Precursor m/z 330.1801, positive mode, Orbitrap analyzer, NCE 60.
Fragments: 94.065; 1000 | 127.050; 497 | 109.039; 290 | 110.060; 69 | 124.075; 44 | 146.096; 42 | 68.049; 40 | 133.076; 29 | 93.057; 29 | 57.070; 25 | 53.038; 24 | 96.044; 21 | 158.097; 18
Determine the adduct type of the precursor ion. [M+H]+
Chemical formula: C18H23N3O3
Output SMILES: Cc1noc(C)c1CC(=O)N1CCC(O)(Cc2ccncc2)CC1
